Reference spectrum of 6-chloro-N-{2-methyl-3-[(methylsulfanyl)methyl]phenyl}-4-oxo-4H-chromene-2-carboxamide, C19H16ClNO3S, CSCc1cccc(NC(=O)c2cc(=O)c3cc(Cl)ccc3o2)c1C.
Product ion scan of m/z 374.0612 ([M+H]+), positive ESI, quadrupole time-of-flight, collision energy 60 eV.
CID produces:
(110.9997,35), (115.0543,30), (122.9999,100), (125.0155,51) (C7H6Cl+), (142.0657,27), (144.0810,49), (154.9901,42), (181.0056,57) (C9H6ClO2+)
Collision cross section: 181.2
